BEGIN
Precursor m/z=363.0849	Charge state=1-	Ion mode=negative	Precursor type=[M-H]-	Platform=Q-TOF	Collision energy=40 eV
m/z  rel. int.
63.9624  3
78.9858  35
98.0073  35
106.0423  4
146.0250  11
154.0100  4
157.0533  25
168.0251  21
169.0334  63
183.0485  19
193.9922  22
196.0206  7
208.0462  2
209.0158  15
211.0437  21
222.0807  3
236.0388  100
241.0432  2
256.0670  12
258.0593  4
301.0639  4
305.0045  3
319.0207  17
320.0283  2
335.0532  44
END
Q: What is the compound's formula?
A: C17H20N2O3S2
Q: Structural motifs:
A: amide, benzene ring, thiazole
Q: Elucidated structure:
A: O=S(C)(=O)c1ccc(C)c(C(=O)NC2(c3nc(C)cs3)CCC2)c1
